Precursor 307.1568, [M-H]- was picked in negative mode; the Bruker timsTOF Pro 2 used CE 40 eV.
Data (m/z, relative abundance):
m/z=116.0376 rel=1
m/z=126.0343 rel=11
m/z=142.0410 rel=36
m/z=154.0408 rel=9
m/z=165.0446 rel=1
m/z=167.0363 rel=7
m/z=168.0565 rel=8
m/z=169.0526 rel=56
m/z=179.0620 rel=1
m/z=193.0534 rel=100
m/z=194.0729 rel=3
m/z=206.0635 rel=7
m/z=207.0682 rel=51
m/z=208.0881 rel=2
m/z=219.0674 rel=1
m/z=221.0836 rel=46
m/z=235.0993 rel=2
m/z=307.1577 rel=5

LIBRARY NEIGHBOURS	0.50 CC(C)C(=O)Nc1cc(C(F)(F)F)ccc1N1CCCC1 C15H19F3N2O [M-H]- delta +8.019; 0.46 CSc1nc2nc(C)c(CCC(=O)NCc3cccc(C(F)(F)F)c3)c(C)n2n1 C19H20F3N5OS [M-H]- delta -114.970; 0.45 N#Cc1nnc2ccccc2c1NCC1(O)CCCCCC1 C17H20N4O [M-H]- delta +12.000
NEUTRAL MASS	308.1637
FORMULA	C18H20N4O
SMILES	N#Cc1nnc2ccccc2c1NC(C1CC1)C(CO)C1CC1
